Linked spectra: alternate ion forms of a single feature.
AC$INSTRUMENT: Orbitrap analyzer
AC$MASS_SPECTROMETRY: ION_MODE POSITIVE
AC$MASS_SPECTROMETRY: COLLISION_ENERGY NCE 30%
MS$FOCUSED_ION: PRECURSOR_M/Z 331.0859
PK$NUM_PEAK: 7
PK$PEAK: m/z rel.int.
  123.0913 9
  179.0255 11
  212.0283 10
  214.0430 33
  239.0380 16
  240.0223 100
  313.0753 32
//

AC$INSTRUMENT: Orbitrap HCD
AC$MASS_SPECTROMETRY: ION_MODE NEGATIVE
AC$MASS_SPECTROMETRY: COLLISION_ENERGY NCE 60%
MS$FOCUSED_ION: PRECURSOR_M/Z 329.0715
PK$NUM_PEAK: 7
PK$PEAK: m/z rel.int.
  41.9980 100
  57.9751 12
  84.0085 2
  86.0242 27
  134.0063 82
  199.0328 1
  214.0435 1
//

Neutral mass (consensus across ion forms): 330.0786 from 331.0859 as [M+H]+; 330.0788 from 329.0715 as [M-H]-
MolecularFormula: C15H14N4O3S
Formula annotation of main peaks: from the [M-H]- precursor, 134.0063 C7H4NS-, 86.0242 C3H4NO2-, 41.9980 CNO-
Propose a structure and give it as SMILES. c1cnc(C(=O)NC(CO)CO)c(-c2nc3ccccc3s2)n1
